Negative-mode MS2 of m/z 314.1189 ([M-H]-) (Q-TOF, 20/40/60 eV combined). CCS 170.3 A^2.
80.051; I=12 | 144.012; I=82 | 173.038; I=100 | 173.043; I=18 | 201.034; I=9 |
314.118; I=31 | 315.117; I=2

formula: C13H21N3O4S
precursor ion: C13H20N3O4S-
fragments: 201.034 C7H9N2O3S-; 173.038 C6H9N2O2S-; 144.012 C5H6NO2S-; 80.051 C5H6N-
smiles: CNC(=O)c1cc(S(=O)(=O)N(C)C2(CO)CCC2)cn1C
